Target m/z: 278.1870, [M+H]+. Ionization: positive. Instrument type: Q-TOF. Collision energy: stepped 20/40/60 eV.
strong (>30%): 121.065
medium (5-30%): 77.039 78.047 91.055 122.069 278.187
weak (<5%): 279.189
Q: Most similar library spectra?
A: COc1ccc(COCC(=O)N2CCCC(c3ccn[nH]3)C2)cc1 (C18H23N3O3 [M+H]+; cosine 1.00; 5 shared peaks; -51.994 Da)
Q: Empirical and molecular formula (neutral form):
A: C15H23N3O2
Q: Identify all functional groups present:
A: amide, methoxy, tertiary amine, benzene ring
Q: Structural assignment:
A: COc1ccc(CN2CCCN(CC(N)=O)CC2)cc1
